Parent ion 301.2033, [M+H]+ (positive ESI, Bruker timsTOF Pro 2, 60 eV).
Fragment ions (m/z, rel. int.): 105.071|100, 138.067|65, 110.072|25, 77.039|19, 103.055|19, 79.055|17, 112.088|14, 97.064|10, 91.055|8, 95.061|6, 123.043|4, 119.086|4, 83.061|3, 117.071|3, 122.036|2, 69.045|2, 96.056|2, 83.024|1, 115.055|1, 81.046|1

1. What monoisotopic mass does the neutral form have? 300.1950
2. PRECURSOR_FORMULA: C17H25N4O+
3. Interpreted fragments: 138.067 C6H8N3O+, 112.088 C5H10N3+, 110.072 C5H8N3+, 79.055 C6H7+, 77.039 C6H5+
4. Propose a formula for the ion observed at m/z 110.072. C5H8N3+
5. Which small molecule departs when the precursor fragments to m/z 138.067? C11H17N
6. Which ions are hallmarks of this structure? 77.039 = phenyl
7. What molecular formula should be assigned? C17H24N4O
8. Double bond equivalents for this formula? 8
9. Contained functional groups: urea, benzene ring, pyrazole
10. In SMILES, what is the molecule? Cc1ccccc1C(C)(C)CNC(=O)Nc1cc(C)n(C)n1
